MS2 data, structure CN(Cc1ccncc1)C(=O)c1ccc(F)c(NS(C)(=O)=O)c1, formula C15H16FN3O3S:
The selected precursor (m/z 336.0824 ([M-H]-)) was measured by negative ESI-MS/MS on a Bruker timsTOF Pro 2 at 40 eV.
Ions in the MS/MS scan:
strong (>30%): 89.0274 132.0324 145.0398 147.0567 243.0821 257.0966 336.0824
medium (5-30%): 76.9716 109.0332 117.0214 136.0196 256.0891
